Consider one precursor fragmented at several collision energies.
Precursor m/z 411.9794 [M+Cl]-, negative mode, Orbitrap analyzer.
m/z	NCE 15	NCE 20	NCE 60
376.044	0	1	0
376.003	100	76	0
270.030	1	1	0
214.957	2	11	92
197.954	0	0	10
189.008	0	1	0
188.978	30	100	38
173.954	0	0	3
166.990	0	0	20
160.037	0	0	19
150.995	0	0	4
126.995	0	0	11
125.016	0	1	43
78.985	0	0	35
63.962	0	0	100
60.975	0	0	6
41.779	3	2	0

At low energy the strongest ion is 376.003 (C15H10ClF3NO3S-), but at high energy 63.962 (O2S-) outgrows it.
Q: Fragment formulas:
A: 376.003 C15H10ClF3NO3S-; 214.957 C8H4ClO3S-; 188.978 C7H6ClO2S-; 160.037 C7H5F3N-; 78.985 CH3O2S-; 63.962 O2S-
Q: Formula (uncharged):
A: C15H11ClF3NO3S
Q: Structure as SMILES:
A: c1cc(NC(=O)CS(=O)(=O)c2ccc(Cl)cc2)ccc1C(F)(F)F
